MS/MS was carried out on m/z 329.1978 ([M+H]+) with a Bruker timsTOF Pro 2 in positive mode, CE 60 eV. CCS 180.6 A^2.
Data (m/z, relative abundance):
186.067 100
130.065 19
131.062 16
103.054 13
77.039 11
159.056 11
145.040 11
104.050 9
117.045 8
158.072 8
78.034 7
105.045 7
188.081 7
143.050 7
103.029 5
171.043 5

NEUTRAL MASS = 328.1899
PRECURSOR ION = C18H25N4O2+
FRAGMENTS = 186.067 C10H8N3O+, 159.056 C9H7N2O+, 158.072 C9H8N3+, 145.040 C8H5N2O+, 104.050 C7H6N+
FORMULA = C18H24N4O2
RDBE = 9
GROUPS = amide, pyridine, piperidine, pyrazole
SMILES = CCCOC1CCCN(C(=O)c2cn(C)nc2-c2cccnc2)C1
